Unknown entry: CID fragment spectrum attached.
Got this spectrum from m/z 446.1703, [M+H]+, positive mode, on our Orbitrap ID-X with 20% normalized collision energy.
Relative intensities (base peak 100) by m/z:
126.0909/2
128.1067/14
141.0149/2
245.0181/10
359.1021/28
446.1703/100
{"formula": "C23H25F2N3O2S", "smiles": "Cc1ccc(C)c2sc(N(CCCN3CCOCC3)C(=O)c3ccc(F)cc3F)nc12"}
